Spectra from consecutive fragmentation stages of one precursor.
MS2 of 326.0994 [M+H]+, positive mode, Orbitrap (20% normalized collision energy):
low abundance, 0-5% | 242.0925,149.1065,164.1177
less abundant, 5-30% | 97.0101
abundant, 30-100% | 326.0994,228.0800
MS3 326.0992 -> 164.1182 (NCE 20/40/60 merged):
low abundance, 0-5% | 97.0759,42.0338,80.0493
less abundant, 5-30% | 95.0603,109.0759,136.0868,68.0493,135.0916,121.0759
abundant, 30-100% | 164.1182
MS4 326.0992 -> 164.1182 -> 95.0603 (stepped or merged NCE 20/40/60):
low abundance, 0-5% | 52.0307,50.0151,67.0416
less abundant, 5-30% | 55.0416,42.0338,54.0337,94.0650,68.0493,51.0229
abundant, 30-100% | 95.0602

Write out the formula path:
C14H20N3O2S2+ -(C5H6O2S2)-> C9H14N3+ -(C4H7N)-> C5H7N2+
1. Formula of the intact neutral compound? C14H19N3O2S2
2. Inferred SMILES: Cc1ccc(S(=O)(=O)N2CCCC(c3ccn(C)n3)C2)s1
